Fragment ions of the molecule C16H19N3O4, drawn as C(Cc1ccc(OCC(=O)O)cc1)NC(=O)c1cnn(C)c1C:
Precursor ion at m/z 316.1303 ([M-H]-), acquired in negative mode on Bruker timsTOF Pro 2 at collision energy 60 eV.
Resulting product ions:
m/z (Th)|norm. int. [%]|assignment
93.034|55|C6H5O-
95.062|100|C5H7N2-
103.055|38|C8H7-
107.047|27|
107.058|19|
119.050|60|C8H7O-
138.069|67|
